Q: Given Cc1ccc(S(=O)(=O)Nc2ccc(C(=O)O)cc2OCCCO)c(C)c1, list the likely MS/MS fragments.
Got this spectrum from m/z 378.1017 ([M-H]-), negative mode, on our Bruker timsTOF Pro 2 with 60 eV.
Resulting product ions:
210.0922:100 169.0332:63[C8H9O2S-] 79.9804:54[H2NO2S-] 106.0291:50[C6H4NO-] 105.0702:38[C8H9-] 208.0765:36 151.0241:27 196.0756:21 194.0740:18 240.0483:15[C14H10NOS-] 254.0822:13
